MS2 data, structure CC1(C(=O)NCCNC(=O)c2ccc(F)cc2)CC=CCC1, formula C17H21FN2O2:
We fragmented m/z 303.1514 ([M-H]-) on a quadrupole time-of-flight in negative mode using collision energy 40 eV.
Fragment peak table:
<pre>
mz:95.0304 int:270 <C6H4F->
mz:138.0367 int:999 <C7H5FNO->
mz:138.0899 int:40
mz:138.0933 int:31
mz:164.0516 int:83 <C9H7FNO->
mz:181.0785 int:66 <C9H10FN2O->
</pre>
